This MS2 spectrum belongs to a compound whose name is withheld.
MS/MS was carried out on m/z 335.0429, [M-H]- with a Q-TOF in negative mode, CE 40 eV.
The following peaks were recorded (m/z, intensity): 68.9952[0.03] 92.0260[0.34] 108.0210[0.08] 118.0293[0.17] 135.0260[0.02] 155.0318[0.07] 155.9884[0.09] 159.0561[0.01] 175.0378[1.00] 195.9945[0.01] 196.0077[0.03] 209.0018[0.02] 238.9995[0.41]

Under [M-H]-, neutral M equals 335.0429 + 1.0073 = 336.0502 Da.
formula_candidates=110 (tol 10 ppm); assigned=C11H11F3N4O3S; error=-0.7 ppm; rdbe=7
Subformula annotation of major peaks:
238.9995 C8H6F3O3S-, loss of C3H4N4
175.0378 C8H6F3O-, loss of C3H4N4O2S
155.0318 C8H5F2O-, loss of C3H5FN4O2S
Fragment-to-structure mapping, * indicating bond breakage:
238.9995 *S(=O)(=O)c1ccc(OCC(F)(F)F)cc1
175.0378 *c1ccc(OCC(F)(F)F)cc1
Output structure Cc1nn[nH]c1NS(=O)(=O)c1ccc(OCC(F)(F)F)cc1, formula C11H11F3N4O3S.
